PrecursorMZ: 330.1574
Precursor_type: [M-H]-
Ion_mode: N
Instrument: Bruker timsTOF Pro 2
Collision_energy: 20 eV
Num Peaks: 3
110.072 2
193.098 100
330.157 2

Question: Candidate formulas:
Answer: C16H21N5O3 (+0.7 ppm), C14H23F2N5S (+1.4 ppm), C8H26ClN9OS (-6.9 ppm), C11H27F2N5S2 (-8.8 ppm), C16H26FNO3S (+8.9 ppm); 35 CHNOPSFCl formulas within 10 ppm
Question: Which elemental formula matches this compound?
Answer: C16H21N5O3
Question: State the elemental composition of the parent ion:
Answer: C16H20N5O3-
Question: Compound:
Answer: N1-(1,3-dimethyl-1H-pyrazol-5-yl)-N2-[(furan-2-yl)methyl]pyrrolidine-1,2-dicarboxamide
Question: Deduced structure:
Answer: N1(C(=O)Nc2cc(C)nn2C)CCCC1C(=O)NCc1ccco1
